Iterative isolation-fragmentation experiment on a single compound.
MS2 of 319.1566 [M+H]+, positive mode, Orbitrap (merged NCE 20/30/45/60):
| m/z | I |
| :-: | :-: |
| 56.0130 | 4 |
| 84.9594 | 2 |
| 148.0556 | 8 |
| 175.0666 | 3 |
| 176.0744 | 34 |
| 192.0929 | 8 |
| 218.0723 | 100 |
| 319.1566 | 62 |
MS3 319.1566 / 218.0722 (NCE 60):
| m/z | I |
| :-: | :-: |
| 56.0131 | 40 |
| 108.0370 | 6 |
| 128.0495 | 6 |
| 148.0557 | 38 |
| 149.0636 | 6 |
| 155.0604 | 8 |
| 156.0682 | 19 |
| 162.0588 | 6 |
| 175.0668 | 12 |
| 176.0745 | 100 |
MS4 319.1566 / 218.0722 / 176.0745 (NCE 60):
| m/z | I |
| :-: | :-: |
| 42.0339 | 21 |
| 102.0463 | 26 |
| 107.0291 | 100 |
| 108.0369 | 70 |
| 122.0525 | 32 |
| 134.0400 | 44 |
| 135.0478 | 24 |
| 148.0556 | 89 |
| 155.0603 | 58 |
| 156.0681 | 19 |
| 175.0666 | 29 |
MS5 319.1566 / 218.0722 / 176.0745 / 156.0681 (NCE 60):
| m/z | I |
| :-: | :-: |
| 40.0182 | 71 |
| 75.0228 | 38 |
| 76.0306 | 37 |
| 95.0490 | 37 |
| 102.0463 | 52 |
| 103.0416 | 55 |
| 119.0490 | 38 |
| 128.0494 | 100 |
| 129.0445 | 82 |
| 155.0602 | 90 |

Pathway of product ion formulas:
C16H20FN4O2+, minus C5H11NO gives C11H9FN3O+, minus CNO gives C10H9FN2+, minus FH gives C10H8N2+
Formula: C16H19FN4O2
Smiles: CC1(NC(=O)NCc2ccc(-n3ccnc3)c(F)c2)CCOC1
